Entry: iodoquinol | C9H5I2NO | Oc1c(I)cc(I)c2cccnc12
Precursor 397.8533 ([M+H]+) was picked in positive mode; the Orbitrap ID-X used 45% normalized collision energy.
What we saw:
	144.0444   100 <C9H6NO+>
	242.9542   2 <C8H6IN+>
	270.9490   53 <C9H6INO+>
	397.8529   4 <C9H6I2NO+>
